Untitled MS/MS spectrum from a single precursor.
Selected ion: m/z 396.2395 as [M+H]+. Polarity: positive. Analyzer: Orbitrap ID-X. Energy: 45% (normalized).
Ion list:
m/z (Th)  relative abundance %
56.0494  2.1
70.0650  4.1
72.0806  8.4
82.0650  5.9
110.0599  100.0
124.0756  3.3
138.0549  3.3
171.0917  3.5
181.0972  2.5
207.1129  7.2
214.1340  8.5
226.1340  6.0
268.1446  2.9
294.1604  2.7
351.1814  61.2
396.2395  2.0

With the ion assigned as [M+H]+, the free molecule has mass 396.2395 - 1.0073 = 395.2322.
Even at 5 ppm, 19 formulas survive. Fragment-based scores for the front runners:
C13H31FN9O2P 0.0 ppm, 95%
C22H29N5O2 +0.2 ppm, 100%
C14H31ClFN9O -0.5 ppm, 92%
C19H30FN5O3 -2.6 ppm, 95%
The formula C22H29N5O2 best accounts for the observed fragments, at +0.2 ppm and RDBE 11.
Fragments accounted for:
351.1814 C20H23N4O2+, loss of dimethylamine or ethylamine (C2H7N)
226.1340 C14H16N3+, loss of C8H14N2O2
214.1340 C13H16N3+, loss of C9H14N2O2
207.1129 C11H15N2O2+, loss of C11H15N3
110.0599 C6H8NO+, loss of C16H22N4O
82.0650 C5H8N+, loss of C17H22N4O2
72.0806 C4H10N+, loss of C18H20N4O2
Matched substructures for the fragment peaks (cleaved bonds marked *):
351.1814 *CCN1CC(C(=O)N2CCN(c3ccnc4ccccc34)CC2)CC1=O
214.1340 *N1CCN(c2ccnc3ccccc23)CC1
110.0599 *CCN1CC(*)CC1=O
72.0806 *CCN(C)C
Candidate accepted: CN(C)CCN1CC(C(=O)N2CCN(c3ccnc4ccccc34)CC2)CC1=O, C22H29N5O2.
